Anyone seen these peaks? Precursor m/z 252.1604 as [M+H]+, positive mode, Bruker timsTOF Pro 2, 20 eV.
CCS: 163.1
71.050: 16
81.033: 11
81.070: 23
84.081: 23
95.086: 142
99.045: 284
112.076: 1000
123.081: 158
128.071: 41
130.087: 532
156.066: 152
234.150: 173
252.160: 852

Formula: C14H21NO3
Rdbe: 5
Smiles: CN(C(=O)CC1=CCCCC1)C1CC(C(=O)O)C1
Name: (1s,3s)-3-[2-(cyclohex-1-en-1-yl)-N-methylacetamido]cyclobutane-1-carboxylic acid
